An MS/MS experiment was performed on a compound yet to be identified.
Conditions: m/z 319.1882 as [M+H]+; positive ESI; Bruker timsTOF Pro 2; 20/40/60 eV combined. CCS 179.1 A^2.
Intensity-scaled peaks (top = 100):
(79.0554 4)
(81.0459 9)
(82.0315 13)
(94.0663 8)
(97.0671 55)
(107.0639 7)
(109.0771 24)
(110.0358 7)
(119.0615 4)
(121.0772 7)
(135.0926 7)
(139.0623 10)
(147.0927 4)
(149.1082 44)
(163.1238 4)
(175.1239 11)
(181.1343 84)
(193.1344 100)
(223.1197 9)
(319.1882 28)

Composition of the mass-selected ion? C15H23N6O2+. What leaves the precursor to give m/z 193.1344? C4H6N4O. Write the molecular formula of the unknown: C15H22N6O2. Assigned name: N-{[(2R,3S)-2-(1-ethyl-1H-pyrazol-4-yl)oxan-3-yl]methyl}-1-methyl-1H-1,2,3-triazole-5-carboxamide. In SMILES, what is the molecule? CCn1cc(C2OCCCC2CNC(=O)c2cnnn2C)cn1.
